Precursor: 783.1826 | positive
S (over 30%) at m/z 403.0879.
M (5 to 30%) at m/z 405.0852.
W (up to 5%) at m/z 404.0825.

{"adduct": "[2M+Na]+", "formula": "C16H20N4O3S2", "instrument": "Bruker timsTOF Pro 2", "collision_energy": "40 eV", "ccs": "277.3"}
